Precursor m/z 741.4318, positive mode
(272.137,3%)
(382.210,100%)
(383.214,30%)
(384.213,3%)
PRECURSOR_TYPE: [2M+Na]+. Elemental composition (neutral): C20H29N3O3. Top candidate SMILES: CCC1(C)CC1C(=O)N1CC(NC(=O)c2cncc(OC)c2)CCC1C. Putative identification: N-[1-(2-ethyl-2-methylcyclopropanecarbonyl)-6-methylpiperidin-3-yl]-5-methoxypyridine-3-carboxamide. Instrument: Bruker timsTOF Pro 2. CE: 60 eV. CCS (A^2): 281.2.
